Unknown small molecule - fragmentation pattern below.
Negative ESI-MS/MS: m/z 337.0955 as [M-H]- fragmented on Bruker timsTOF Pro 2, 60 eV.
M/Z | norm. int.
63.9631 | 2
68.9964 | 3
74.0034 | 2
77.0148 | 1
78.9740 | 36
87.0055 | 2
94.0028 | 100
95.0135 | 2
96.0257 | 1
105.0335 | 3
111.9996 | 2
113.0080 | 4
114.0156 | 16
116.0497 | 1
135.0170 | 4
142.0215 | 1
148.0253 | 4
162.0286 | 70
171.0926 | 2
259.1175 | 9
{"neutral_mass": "338.1024", "precursor_ion": "C12H16F3N4O2S-", "formula": "C12H17F3N4O2S", "groups": "aniline nitrogen; sulfonamide; trifluoromethyl", "smiles": "CS(=O)(=O)NC1CCCC1CNc1ccc(C(F)(F)F)nn1"}
